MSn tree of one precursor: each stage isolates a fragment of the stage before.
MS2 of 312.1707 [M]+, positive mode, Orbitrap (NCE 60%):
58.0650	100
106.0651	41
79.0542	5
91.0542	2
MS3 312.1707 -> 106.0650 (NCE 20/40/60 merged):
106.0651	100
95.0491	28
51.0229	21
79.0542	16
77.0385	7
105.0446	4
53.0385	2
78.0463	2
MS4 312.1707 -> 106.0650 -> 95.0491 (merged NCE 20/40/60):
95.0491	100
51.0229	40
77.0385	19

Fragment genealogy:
C18H22N3O2+ -(C11H14N2O2)-> C7H8N+
Formula: C18H22N3O2+. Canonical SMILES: C[N+](C)(CC(=O)Nc1ccccc1)CC(=O)Nc1ccccc1. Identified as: Carcainium.
